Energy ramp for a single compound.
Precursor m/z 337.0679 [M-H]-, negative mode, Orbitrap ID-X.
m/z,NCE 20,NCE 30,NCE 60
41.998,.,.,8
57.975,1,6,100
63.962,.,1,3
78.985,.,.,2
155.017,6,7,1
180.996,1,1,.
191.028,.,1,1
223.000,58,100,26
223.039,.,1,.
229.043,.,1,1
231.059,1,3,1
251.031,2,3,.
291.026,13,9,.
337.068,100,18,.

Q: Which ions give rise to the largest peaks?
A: 291.026 C13H11N2O2S2-; 223.000 C9H7N2OS2-
Q: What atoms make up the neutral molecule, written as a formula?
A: C15H18N2O3S2
Q: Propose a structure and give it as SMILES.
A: CCOC(=O)CCCSc1nc2sc3c(c2c(=O)[nH]1)CCC3
